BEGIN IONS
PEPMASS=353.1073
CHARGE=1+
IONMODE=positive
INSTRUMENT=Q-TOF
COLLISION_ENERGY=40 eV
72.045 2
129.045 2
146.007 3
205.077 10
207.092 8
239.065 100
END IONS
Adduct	[M+H]+
Candidate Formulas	C18H16N4O2S (+1.8 ppm), C13H11F3N8O (-2.2 ppm), C10H20N6O4S2 (+3.6 ppm), C14H18F2O8 (+8.7 ppm); 113 CHNOPSFCl formulas within 10 ppm
Formula	C18H16N4O2S
Rdbe	13
Smiles	NC(=O)NC(=O)CCSc1nnc(-c2ccccc2)c2ccccc12
